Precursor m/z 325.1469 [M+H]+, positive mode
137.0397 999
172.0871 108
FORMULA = C18H17FN4O
SMILES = c1(-n2ncc(CCNC(=O)c3cccc(C)c3F)n2)ccccc1
INSTRUMENT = Orbitrap ID-X
COLLISION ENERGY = NCE 30%
